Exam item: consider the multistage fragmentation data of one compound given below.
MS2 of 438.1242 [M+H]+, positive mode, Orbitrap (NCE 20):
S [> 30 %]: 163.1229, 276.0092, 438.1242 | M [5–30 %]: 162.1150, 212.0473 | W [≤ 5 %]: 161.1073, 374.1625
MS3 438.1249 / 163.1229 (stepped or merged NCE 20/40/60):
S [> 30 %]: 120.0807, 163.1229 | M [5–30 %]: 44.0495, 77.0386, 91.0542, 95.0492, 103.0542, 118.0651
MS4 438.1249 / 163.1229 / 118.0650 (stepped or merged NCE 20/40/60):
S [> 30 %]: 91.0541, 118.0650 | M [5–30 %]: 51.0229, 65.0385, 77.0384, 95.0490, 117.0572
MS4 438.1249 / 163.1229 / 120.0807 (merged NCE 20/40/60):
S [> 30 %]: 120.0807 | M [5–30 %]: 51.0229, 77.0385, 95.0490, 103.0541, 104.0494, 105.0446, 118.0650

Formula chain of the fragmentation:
C20H25ClN3O4S+, minus C10H10ClNO4S gives C10H15N2+, minus C2H7N gives C8H8N+
C20H25ClN3O4S+, minus C10H10ClNO4S gives C10H15N2+, minus C2H5N gives C8H10N+
Formula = C20H24ClN3O4S
Smiles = C1CN(c2ccccc2)CCN1S(=O)(=O)CCNC(=O)COc1ccc(Cl)cc1
